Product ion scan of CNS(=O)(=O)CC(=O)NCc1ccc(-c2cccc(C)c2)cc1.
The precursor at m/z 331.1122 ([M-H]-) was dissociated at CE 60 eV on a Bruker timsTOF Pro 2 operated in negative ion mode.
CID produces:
108.0123 32
92.9893 100
78.9862 26
77.9782 2
63.9628 10
